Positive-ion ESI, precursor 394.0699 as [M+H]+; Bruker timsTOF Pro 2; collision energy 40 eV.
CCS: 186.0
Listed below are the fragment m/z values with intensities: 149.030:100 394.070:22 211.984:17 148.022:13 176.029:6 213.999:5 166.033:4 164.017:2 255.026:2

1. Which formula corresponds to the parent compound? C17H16FN3O3S2
2. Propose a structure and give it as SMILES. Cc1nc2ccc(S(=O)(=O)N(C)CC(=O)Nc3ccc(F)cc3)cc2s1
